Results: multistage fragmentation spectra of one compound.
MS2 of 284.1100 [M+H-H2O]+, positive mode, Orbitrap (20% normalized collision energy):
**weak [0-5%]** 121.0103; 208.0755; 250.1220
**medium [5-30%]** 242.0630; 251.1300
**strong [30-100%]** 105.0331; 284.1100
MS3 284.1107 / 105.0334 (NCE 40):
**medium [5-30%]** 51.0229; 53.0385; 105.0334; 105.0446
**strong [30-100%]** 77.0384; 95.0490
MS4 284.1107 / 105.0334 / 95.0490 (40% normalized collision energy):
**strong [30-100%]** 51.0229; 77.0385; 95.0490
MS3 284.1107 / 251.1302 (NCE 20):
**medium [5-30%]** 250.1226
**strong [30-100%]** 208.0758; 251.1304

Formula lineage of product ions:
C17H18NOS+, minus C10H13NS gives C7H5O+
C17H18NOS+, minus HS gives C17H17NO+
- Composition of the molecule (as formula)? C17H19NO2S
- 2D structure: CC(C)n1cccc(C(O)CC(=O)c2ccccc2)c1=S
